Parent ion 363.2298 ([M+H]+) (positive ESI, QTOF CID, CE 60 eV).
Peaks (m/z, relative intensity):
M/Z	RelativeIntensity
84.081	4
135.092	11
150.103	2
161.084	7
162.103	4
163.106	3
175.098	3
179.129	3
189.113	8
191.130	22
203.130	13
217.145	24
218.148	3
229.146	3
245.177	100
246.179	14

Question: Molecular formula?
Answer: C21H26N6
Question: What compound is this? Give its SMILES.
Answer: c1ccc2c(c1)ncn2CC1CCCN1c1cc(N2CCCCC2)ncn1
Question: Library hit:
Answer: 1-({1-[6-(piperidin-1-yl)pyrimidin-4-yl]pyrrolidin-2-yl}methyl)-1H-1,3-benzodiazole
